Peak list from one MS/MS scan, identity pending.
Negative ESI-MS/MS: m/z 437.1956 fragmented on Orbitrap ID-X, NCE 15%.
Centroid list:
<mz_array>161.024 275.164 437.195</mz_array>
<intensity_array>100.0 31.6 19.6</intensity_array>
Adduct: [M-H]-
Neutral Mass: 438.2042
Precursor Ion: C26H29O6-
Formula: C26H30O6
Np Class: Shikimates and Phenylpropanoids; Flavonoids
Name: Kurarinone
Smiles: C=C(C)C(CC=C(C)C)Cc1c(O)cc(OC)c2c1OC(c1ccc(O)cc1O)CC2=O
Reported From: Sophora flavescens, Megaselia flavescens, Sophora alopecuroides
